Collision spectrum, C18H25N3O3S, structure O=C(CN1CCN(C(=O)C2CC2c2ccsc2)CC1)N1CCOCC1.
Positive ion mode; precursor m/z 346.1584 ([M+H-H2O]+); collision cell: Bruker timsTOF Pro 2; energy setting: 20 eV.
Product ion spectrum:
STRONG (over 30%) at m/z 122.0606	182.0981	346.1569.
MEDIUM (5 to 30%) at m/z 92.0498	165.0663.
WEAK (up to 5%) at m/z 94.0657	110.0601	208.0773.
Ion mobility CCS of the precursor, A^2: 183.1
